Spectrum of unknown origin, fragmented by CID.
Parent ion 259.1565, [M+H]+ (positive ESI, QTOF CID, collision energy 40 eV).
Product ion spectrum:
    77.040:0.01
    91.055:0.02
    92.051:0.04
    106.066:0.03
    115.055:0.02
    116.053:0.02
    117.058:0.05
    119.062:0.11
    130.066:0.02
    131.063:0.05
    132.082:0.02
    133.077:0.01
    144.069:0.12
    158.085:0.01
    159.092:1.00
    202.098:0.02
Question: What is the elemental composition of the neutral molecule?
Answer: C14H18N4O
Question: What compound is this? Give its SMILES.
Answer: Cn1nc(CCNC(=O)NC2CC2)c2ccccc21
